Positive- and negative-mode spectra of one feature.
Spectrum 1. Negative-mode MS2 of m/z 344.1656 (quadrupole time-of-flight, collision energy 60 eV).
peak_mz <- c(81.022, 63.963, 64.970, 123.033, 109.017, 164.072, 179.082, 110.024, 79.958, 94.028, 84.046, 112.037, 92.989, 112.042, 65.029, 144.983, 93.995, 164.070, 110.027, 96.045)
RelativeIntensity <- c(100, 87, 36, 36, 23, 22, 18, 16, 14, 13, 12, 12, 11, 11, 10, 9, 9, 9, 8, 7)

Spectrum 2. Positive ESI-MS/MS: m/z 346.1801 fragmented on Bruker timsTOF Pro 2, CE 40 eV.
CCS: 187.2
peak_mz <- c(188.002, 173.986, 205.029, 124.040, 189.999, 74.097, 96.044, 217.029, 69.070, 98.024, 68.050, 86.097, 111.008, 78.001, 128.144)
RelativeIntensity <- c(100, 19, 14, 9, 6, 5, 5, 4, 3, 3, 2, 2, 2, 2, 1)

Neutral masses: 345.1729 from 344.1656 as [M-H]-; 345.1728 from 346.1801 as [M+H]+.
formula: C15H27N3O4S
fragments: from the [M-H]- precursor, 123.033 C6H5NO2-; 110.024 C5H4NO2-; 109.017 C5H3NO2-; 81.022 C4H3NO-; 63.963 O2S-
smiles: CCN(CC)C(CNC(=O)c1ccc(S(=O)(=O)NC)o1)C(C)C
